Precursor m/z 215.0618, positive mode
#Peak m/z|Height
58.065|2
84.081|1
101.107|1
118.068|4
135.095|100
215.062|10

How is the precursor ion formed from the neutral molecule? [M+H]+
Neutral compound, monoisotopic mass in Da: 214.0541
Which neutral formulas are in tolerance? C4H9ClF2N6 (0.0 ppm), C6H15ClN2O2S (+1.2 ppm), C5H15N2O3PS (+2.0 ppm), C9H8F2N2O2 (-4.0 ppm); 6 CHNOPSFCl formulas within 5 ppm
State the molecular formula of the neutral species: C5H15N2O3PS
Chemotaxonomic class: Organothiophosphorus compounds
Substructures: primary amine, secondary amine
Output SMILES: NCCCNCCSP(=O)(O)O
Identify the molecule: amifostine
Instrument: Orbitrap ID-X
Energy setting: NCE 15%
